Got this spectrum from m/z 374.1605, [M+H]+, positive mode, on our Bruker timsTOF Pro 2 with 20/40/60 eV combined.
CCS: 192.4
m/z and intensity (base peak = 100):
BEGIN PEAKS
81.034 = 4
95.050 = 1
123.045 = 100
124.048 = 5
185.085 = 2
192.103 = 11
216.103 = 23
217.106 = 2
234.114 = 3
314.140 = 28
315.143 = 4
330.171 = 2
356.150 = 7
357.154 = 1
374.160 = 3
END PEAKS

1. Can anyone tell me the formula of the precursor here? C20H24NO6+
2. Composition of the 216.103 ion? C13H14NO2+
3. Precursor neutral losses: H2O (water) to 356.150, C2H4O2 (acetic acid) to 314.140
4. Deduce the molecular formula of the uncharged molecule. C20H23NO6
5. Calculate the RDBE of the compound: 10
6. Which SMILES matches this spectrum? COc1cc2c(cc1OC)C(CC(=O)O)N(C(=O)c1cc(C)oc1C)CC2
